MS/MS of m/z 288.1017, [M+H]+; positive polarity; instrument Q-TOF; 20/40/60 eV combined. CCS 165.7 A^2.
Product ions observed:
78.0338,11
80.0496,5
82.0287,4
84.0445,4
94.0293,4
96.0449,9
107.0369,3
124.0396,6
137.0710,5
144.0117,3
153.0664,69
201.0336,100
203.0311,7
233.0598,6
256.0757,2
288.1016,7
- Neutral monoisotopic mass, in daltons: 287.0940
- What's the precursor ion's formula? C11H18N3O4S+
- For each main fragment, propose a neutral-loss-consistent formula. 201.0336 C7H9N2O3S+, 137.0710 C7H9N2O+, 84.0445 C4H6NO+, 80.0496 C5H6N+, 78.0338 C5H4N+
- Looking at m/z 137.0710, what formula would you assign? C7H9N2O+
- What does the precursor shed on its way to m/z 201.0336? C4H9NO
- Predicted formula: C11H17N3O4S
- Rings/DBs: 5
- Functional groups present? amide; methoxy; sulfonamide
- What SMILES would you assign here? CNC(=O)c1cc(S(=O)(=O)N2CC(OC)C2)cn1C
